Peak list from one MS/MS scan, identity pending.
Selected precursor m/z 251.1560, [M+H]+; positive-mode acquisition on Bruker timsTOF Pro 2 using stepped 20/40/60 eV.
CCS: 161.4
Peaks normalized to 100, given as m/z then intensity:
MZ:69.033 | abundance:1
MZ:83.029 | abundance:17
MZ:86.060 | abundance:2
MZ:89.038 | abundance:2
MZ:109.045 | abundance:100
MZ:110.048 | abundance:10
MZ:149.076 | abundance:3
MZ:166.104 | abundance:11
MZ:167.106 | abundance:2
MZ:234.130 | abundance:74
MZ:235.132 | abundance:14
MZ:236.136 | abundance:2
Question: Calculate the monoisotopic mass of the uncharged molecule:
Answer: 250.1481
Question: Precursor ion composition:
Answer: C14H20FN2O+
Question: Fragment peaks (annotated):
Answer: 234.130 C14H17FNO+; 166.104 C10H13FN+; 109.045 C7H6F+
Question: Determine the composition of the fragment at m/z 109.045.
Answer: C7H6F+
Question: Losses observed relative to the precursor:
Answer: H3N (ammonia) to 234.130
Question: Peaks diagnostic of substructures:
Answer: 109.045 = fluorobenzyl
Question: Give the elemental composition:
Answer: C14H19FN2O
Question: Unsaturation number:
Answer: 6
Question: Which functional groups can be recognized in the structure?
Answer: amide, primary amine, benzene ring, aryl fluoride
Question: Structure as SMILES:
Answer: NCCCC(=O)N(Cc1cccc(F)c1)C1CC1
